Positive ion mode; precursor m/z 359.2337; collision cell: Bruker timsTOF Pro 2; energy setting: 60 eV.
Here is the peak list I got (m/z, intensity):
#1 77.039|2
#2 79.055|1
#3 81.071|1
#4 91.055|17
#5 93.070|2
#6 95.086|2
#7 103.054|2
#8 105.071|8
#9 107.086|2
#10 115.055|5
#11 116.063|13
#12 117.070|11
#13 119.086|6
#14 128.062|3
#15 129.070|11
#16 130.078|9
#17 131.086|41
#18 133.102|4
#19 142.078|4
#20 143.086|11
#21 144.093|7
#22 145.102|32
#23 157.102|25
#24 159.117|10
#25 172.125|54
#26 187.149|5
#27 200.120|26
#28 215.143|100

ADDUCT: [M+H]+
FORMULA: C21H30N2O3
SMILES: N1(C(=O)c2ccc3c(c2)C(C)(C)CCC3(C)C)CCOCC1CC(N)=O
